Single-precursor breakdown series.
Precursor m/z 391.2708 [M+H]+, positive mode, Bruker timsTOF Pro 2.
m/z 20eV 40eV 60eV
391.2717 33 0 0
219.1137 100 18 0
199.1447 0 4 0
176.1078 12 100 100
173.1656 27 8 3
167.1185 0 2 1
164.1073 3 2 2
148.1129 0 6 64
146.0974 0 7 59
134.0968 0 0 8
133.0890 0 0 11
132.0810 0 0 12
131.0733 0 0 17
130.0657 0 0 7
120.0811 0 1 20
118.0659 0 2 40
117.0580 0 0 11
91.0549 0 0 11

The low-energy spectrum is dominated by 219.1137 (C12H15N2O2+), the high-energy spectrum by 176.1078 (C11H14NO+).
Assign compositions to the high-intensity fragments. 219.1137 C12H15N2O2+; 176.1078 C11H14NO+; 173.1656 C9H21N2O+; 148.1129 C10H14N+; 146.0974 C10H12N+; 133.0890 C9H11N+; 132.0810 C9H10N+; 131.0733 C9H9N+. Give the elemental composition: C21H34N4O3. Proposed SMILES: CCC1CN(C(=O)NCc2ccccc2N2CCOCC2)CCN1CCOC.
